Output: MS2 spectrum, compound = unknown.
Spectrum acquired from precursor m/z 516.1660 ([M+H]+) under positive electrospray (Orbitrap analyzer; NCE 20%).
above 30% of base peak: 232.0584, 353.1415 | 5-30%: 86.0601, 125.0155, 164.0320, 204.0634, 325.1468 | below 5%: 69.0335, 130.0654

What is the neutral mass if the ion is [M+H]+? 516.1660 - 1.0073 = 515.1587 Da.
5 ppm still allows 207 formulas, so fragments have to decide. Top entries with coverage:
C27H25ClF3N3O2 0.0 ppm, 100%
C16H24F3N7O9 -0.1 ppm, 100%
C25H22ClN9O2 +0.4 ppm, 100%
C24H22N9O3P +0.8 ppm, 100%
Equally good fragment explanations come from C27H25ClF3N3O2 and C16H24F3N7O9. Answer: C27H25ClF3N3O2, with 0.0 ppm error and RDBE 15.
Diagnostic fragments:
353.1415 C21H22ClN2O+, loss of C6H4F3NO
325.1468 C20H22ClN2+, loss of C7H4F3NO2
232.0584 C10H9F3NO2+, loss of C17H17ClN2
204.0634 C9H9F3NO+, loss of C18H17ClN2O
164.0320 C6H5F3NO+, loss of C21H21ClN2O
125.0155 C7H6Cl+, loss of C20H20F3N3O2; chlorobenzyl
86.0601 C4H8NO+, loss of C23H18ClF3N2O
69.0335 C4H5O+, loss of C23H21ClF3N3O
Cleavage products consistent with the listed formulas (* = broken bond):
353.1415 *C(C)(C)C(=O)NC(C)C(Cc1ccc(Cl)cc1)c1cccc(C#N)c1
232.0584 *C(=O)C(C)(C)Oc1ccc(C(F)(F)F)cn1
204.0634 *C(C)(C)Oc1ccc(C(F)(F)F)cn1
164.0320 *Oc1ccc(C(F)(F)F)cn1
Class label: Phenylpropanoids and polyketides > Stilbenes
These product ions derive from CC(NC(=O)C(C)(C)Oc1ccc(C(F)(F)F)cn1)C(Cc1ccc(Cl)cc1)c1cccc(C#N)c1, molecular formula C27H25ClF3N3O2.
